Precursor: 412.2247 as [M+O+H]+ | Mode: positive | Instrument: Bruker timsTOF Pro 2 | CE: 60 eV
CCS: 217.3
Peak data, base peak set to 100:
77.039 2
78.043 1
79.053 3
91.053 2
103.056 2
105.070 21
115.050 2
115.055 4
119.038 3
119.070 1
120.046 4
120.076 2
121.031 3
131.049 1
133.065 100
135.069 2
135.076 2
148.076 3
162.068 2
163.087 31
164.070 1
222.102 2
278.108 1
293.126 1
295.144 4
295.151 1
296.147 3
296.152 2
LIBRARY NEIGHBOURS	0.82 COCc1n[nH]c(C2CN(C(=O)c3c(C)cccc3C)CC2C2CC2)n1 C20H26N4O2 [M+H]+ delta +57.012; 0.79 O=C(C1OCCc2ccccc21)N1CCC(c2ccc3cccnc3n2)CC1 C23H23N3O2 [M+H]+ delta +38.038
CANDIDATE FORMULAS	C23H29N3O3 (+4.1 ppm), C18H27F2N7O (-5.1 ppm), C13H30ClF4N7 (+9.5 ppm), C17H32ClF2N5O (-9.7 ppm); 53 CHNOPSFCl formulas within 10 ppm
FORMULA	C23H29N3O3
FRAGMENTS	295.144 C18H19N2O2+, 163.087 C9H11N2O+, 133.065 C9H9O+, 120.046 C7H6NO+, 105.070 C8H9+
DIAGNOSTIC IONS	91.053 = benzyl/tropylium
SMILES	CCN(CC)CCNC(=O)c1ccc(NC(=O)C2OCCc3ccccc32)cc1
NAME	N-(4-{[2-(diethylamino)ethyl]carbamoyl}phenyl)-3,4-dihydro-1H-2-benzopyran-1-carboxamide
